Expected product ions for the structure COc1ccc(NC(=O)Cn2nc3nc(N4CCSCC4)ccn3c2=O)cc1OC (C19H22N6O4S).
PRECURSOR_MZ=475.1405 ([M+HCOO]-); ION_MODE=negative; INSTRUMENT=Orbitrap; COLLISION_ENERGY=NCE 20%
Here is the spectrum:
# above 30% of base peak
44.9976; 429.1325
# 5-30%
135.0664; 195.0693; 369.1312
